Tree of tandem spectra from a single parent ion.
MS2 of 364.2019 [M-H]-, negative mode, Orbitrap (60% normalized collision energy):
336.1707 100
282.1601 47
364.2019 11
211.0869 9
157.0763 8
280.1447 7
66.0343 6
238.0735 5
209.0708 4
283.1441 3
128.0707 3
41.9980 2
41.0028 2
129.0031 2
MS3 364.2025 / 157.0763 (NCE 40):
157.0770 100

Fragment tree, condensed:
C22H26N3O2-, minus C12H17NO2 gives C10H9N2-
FORMULA: C22H27N3O2
NAME: N-[5-(AZEPANE-1-CARBONYL)-2-METHYLQUINOLIN-7-YL]CYCLOBUTANECARBOXAMIDE
SMILES: Cc1ccc2c(C(=O)N3CCCCCC3)cc(NC(=O)C3CCC3)cc2n1
